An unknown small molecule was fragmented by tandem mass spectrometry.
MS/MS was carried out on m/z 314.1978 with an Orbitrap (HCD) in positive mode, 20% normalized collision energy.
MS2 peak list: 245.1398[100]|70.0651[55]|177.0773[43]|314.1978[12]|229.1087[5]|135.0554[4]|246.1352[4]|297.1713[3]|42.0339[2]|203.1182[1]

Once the [M+H]+ adduct is accounted for, M = 314.1978 - 1.0073 = 313.1905 Da.
5 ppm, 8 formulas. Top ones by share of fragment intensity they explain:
C9H25ClFN9 -0.1 ppm, 78%
C17H23N5O +0.8 ppm, 100%
C17H31NS2 +2.3 ppm, 78%
C9H27N7O3S +2.9 ppm, 74%
Fragment-based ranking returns C17H23N5O; error = +0.8 ppm, RDBE = 9.
Main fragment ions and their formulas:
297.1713 C17H21N4O+, loss of ammonia (H3N)
246.1352 C12H16N5O+, loss of C5H8
245.1398 C13H17N4O+, loss of C4H7N
229.1087 C12H13N4O+, loss of C5H11N
177.0773 C8H9N4O+, loss of C9H15N
70.0651 C4H8N+, loss of C13H16N4O
Which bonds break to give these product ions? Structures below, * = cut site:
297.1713 *C1(c2noc(-c3ccnc(N(C)C4CCCC4)c3)n2)CCC1
246.1352 *N(C)c1cc(-c2nc(C3(N)CCC3)no2)ccn1
245.1398 *c1noc(-c2ccnc(N(C)C3CCCC3)c2)n1
177.0773 *c1noc(-c2ccnc(N(*)C)c2)n1
We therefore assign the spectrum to CN(c1cc(-c2nc(C3(N)CCC3)no2)ccn1)C1CCCC1, a compound of formula C17H23N5O.
